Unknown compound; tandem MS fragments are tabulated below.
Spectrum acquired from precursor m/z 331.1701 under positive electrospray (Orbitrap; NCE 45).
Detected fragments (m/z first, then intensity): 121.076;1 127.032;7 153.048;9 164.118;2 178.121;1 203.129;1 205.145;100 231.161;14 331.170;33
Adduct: [M+H]+
Formula: C16H22N6S
Smiles: Cc1nc(N2CCCC2)cc(N2CCN(c3nccs3)CC2)n1
Name: 2-methyl-4-(pyrrolidin-1-yl)-6-[4-(1,3-thiazol-2-yl)piperazin-1-yl]pyrimidine
